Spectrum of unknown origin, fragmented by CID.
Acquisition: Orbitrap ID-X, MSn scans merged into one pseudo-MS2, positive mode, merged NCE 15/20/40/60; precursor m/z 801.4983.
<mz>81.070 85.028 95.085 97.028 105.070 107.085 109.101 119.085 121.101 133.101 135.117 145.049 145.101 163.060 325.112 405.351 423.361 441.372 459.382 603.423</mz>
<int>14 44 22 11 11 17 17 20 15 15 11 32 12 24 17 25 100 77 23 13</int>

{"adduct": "[M+H]+", "formula": "C42H72O14", "class": "Lipids and lipid-like molecules > Steroids and steroid derivatives", "smiles": "C1CC(O)C(C)(C)C2=CCC3C(C)(C(O)CC4(C)C(C(C)CCC(OC5OC(COC6OC(CO)C(O)C(O)C6O)C(O)C(O)C5O)C(C)(C)O)CCC34C)C12", "name": "Mogroside IIA1"}
